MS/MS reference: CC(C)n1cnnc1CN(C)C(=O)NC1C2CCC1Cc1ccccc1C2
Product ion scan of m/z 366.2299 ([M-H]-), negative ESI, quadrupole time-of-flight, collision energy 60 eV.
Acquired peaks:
111.067 999 C4H7N4-
81.034 234
83.062 212 C4H7N2-
68.026 68 C2H2N3-
CCS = 192.4
